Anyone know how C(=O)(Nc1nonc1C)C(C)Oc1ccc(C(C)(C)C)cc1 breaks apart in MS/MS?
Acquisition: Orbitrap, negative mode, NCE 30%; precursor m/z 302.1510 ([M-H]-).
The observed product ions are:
41.9980 ... 124 "CNO-", 67.0295 ... 53, 111.0190 ... 999, 149.0960 ... 851,
245.1278 ... 46
